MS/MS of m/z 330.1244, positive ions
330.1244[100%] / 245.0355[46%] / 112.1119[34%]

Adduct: [M+H]+
Candidate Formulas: C13H15N9S (0.0 ppm), C15H18F3N3S (-0.7 ppm), C12H16F5N3O2 (+2.6 ppm), C19H20ClNO2 (-3.4 ppm); 31 CHNOPSFCl formulas within 5 ppm
Formula: C15H18F3N3S
Fragments: 245.0355 C10H8F3N2S+; 112.1119 C7H14N+
Neutral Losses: C5H11N (piperidine) to 245.0355
Smiles: Cc1cc(C(F)(F)F)nc(SCCN2CCCCC2)c1C#N
Instrument: Orbitrap ID-X
Collision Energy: NCE 20%
